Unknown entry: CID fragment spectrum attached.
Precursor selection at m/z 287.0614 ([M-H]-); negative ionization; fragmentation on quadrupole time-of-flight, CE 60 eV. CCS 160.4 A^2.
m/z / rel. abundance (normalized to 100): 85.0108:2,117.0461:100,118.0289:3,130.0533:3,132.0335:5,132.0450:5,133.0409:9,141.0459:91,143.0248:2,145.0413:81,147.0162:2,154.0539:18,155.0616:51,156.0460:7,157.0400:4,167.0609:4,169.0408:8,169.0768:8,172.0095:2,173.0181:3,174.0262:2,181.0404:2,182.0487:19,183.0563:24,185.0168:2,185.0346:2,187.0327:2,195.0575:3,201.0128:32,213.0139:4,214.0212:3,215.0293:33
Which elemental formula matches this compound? C13H12N4O2S
What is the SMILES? CCc1nnsc1C(=O)N1CC(=O)Nc2ccccc21
